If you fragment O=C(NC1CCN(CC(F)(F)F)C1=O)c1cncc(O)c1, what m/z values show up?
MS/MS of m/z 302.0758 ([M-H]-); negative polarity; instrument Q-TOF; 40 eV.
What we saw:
94.030 | 100; 163.051 | 48; 282.069 | 42; 187.033 | 27; 119.025 | 27; 110.023 | 16; 93.023 | 12; 131.042 | 12; 147.021 | 10; 262.063 | 10; 176.024 | 10; 137.036 | 9
CCS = 169.5
